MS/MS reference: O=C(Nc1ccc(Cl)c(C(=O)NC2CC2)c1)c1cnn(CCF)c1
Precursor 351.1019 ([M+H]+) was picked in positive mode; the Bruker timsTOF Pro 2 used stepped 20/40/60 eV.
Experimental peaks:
Abundant (above 30% of base peak) | 141.0462 294.0446 [C13H10ClFN3O2+]
Less abundant (5-30%) | 95.0246
Low abundance (below 5%) | 154.0063 154.9898 179.0136 179.9848 [C8H3ClNO2+] 187.0063 205.0175
Collision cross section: 187.1
